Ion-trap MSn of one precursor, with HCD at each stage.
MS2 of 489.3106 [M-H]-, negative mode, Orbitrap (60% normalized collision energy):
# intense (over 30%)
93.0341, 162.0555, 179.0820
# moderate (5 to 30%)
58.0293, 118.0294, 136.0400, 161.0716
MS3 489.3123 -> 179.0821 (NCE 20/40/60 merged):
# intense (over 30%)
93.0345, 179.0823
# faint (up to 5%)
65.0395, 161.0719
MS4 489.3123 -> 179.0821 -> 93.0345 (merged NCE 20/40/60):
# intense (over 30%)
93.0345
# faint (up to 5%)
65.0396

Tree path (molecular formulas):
C31H41N2O3- -(C22H30O)-> C9H11N2O2- -(C3H6N2O)-> C6H5O-
Question: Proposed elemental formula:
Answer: C31H42N2O3
Question: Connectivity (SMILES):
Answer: CCC=CCC=CCC=CCC=CCC=CCC=CCCC(=O)NCCNC(=O)c1ccccc1O
Question: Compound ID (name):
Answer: Edasalonexent
